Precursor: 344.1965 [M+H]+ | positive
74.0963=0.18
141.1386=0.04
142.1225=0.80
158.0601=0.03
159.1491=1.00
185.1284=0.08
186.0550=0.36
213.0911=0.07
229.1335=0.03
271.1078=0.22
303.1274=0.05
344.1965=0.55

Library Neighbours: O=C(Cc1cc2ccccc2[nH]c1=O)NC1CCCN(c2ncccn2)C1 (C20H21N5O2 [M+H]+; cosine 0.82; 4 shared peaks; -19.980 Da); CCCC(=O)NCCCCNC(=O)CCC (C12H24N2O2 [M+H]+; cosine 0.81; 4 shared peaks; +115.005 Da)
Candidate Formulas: C19H25N3O3 (-1.1 ppm), C15H29F3NO2P (+1.2 ppm), C10H27FN7O3P (-1.4 ppm); 19 CHNOPSFCl formulas within 5 ppm
Formula: C19H25N3O3
Precursor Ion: C19H26N3O3+
Fragments: 271.1078 C15H15N2O3+, 186.0550 C11H8NO2+, 159.1491 C8H19N2O+, 142.1225 C8H16NO+, 74.0963 C4H12N+
Groups: amide; benzene ring; pyridine
Smiles: CCN(CC)C(=O)CCCNC(=O)Cc1cc2ccccc2c(=O)[nH]1
Instrument: Orbitrap ID-X
Collision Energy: NCE 20
